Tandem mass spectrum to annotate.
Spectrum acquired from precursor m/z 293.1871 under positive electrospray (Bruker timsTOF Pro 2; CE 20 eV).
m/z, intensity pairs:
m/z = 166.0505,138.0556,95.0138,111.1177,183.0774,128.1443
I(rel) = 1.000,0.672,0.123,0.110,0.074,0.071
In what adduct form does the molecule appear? [M+H]+. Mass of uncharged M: 292.1787. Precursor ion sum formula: C16H25N2O3+. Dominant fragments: 166.0505 C8H8NO3+; 138.0556 C7H8NO2+; 95.0138 C5H3O2+. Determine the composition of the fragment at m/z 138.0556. C7H8NO2+. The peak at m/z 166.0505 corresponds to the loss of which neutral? C8H17N. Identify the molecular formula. C16H24N2O3. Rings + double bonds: 6. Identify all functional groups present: amide, furan. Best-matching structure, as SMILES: CC1CCC(C)(NC(=O)C(C)NC(=O)c2ccoc2)CC1. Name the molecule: N-(1,4-dimethylcyclohexyl)-2-[(furan-3-yl)formamido]propanamide.
